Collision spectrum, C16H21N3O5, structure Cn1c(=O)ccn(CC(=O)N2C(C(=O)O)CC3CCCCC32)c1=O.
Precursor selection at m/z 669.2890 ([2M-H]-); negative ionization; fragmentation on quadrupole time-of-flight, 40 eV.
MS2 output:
m/z: 334.1396 height: 999 annotation: C16H20N3O5-
m/z: 125.0350 height: 149 annotation: C5H5N2O2-
m/z: 233.1283 height: 30
